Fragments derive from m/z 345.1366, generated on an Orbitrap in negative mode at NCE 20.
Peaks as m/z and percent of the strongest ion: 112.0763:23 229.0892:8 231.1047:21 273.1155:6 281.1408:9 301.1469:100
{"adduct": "[M-H]-", "candidate_formulas": "C17H19FN4O3 (-0.7 ppm), C9H21ClF2N8O2 (-1.5 ppm), C19H23ClN2O2 (-2.7 ppm), C12H19F5N4O2 (+3.1 ppm), C20H26OS2 (+4.0 ppm); 36 CHNOPSFCl formulas within 5 ppm", "formula": "C17H19FN4O3", "precursor_ion": "C17H18FN4O3-", "fragments": "301.1469 C16H18FN4O-; 281.1408 C16H17N4O-; 231.1047 C12H12FN4-; 229.0892 C12H10FN4-; 112.0763 C6H10NO-", "smiles": "CC(C)(C(=O)O)C(=O)N1CCn2c(Cc3ccccc3F)nnc2C1"}
